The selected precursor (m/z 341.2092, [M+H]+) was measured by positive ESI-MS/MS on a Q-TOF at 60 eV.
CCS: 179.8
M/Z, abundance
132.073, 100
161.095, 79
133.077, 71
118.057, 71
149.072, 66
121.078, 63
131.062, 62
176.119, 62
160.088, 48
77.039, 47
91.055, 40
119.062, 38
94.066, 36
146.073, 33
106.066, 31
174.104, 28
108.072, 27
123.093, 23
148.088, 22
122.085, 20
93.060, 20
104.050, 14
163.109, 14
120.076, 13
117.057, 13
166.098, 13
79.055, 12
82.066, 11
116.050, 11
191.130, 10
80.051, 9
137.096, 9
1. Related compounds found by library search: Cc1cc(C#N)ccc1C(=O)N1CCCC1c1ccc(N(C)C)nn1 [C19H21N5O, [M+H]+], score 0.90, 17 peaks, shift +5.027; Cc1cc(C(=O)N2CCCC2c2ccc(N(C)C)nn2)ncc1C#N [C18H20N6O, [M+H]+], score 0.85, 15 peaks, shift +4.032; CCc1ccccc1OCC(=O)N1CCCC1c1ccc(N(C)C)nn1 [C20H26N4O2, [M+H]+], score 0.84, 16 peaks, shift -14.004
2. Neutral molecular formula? C18H24N6O
3. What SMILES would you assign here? CCc1nnc(C)cc1C(=O)N1CCCC1c1ccc(N(C)C)nn1
